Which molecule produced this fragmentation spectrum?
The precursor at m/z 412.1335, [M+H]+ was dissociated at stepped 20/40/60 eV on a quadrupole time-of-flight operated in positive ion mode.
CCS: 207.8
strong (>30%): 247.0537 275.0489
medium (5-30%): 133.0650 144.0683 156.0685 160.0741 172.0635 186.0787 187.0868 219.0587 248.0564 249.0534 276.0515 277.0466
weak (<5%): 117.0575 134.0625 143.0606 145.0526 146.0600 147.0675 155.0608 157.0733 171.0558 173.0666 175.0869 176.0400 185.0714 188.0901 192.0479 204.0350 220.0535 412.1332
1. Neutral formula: C21H21N3O4S
2. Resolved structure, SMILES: CCOc1ccc(NC(=O)CSc2nccn(-c3ccc(OC)cc3)c2=O)cc1
